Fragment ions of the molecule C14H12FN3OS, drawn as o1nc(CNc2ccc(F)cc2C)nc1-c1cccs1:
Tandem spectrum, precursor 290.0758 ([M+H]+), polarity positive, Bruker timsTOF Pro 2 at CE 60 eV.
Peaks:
ion at 82.9950, 16 <C4H3S+>
ion at 83.0296, 3
ion at 109.0451, 13 <C7H6F+>
ion at 110.9903, 100
ion at 112.9863, 6
ion at 121.0329, 3 <C7H4FN+>
ion at 136.0562, 4 <C8H7FN+>
ion at 137.0509, 6
ion at 147.0353, 3
ion at 164.0625, 5 <C8H7FN3+>
